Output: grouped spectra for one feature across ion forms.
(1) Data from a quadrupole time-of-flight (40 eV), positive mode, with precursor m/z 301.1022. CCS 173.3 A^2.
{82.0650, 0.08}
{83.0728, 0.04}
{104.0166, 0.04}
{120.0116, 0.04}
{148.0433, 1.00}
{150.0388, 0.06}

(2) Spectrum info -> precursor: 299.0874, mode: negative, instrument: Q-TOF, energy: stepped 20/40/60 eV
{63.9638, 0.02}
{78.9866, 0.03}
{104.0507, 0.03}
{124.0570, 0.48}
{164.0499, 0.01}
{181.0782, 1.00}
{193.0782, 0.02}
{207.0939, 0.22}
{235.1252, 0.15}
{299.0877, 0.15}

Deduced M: 300.0949 from 301.1022 as [M+H]+; 300.0947 from 299.0874 as [M-H]-.
Candidate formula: C13H17FN2O3S. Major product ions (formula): from the [M+H]+ precursor, 148.0433 C5H10NO2S+, 120.0116 C3H6NO2S+, 104.0166 C3H6NOS+, 83.0728 C5H9N+, 82.0650 C5H8N+. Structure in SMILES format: Cc1ccc(NC(=O)CN2CCS(=O)(=O)CC2)cc1F.
